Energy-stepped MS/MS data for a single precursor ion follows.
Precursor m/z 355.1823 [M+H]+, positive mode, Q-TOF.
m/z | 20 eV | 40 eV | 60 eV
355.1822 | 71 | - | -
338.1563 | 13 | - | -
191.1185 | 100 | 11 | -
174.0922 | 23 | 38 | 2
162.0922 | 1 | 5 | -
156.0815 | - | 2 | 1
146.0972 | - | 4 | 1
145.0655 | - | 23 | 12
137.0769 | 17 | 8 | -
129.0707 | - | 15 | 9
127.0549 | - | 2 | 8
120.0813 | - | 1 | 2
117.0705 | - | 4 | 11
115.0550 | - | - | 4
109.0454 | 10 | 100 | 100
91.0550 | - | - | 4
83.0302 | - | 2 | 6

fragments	338.1563 C21H21FNO2+, 137.0769 C9H10F+, 109.0454 C7H6F+
formula	C21H23FN2O2
smiles	CC(Cc1cccc(F)c1)C(=O)N1CC(C(N)=O)C(c2ccccc2)C1
